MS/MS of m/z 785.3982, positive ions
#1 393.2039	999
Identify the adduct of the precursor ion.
[2M+H]+
What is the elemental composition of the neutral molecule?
C21H24N6O2
What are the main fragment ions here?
393.2039 C21H25N6O2+
Instrument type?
Bruker timsTOF Pro 2
Collision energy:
20 eV
Collision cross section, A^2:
284.9
